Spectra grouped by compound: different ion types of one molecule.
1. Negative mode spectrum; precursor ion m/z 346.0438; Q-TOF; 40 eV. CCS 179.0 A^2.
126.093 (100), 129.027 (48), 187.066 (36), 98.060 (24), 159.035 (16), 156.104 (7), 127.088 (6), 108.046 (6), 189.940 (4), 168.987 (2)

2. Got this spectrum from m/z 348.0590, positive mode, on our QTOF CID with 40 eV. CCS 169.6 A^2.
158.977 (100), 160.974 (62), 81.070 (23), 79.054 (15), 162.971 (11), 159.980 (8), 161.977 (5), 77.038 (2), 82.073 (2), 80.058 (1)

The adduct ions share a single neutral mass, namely 347.0511 from 346.0438 as [M-H]-, 347.0517 from 348.0590 as [M+H]+.
FORMULA: C15H19Cl2NO2S
FRAGMENTS: from the [M+H]+ precursor, 158.977 C7H5Cl2+, 81.070 C6H9+, 79.054 C6H7+
SMILES: O=C(CSCc1ccc(Cl)cc1Cl)NC1(CCO)CCC1
NAME: 2-{[(2,4-dichlorophenyl)methyl]sulfanyl}-N-[1-(2-hydroxyethyl)cyclobutyl]acetamide
